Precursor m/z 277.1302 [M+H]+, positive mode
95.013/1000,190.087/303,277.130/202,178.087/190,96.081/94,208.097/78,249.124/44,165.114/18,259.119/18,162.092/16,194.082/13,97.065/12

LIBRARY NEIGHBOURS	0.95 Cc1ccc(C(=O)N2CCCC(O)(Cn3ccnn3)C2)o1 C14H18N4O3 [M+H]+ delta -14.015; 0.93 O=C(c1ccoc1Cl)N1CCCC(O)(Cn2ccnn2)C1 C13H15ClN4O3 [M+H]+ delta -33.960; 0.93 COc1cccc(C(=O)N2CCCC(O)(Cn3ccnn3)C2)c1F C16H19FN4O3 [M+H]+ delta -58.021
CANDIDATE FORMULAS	C13H16N4O3 (+2.5 ppm), C7H18F2N4O5 (-5.8 ppm), C12H20O7 (+7.3 ppm), C13H16F4N2 (-7.4 ppm); 17 CHNOPSFCl formulas within 10 ppm
FORMULA	C13H16N4O3
SMILES	O=C(c1ccoc1)N1CCCC(O)(Cn2ccnn2)C1
INSTRUMENT	Bruker timsTOF Pro 2
COLLISION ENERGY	20 eV
CCS	158.4
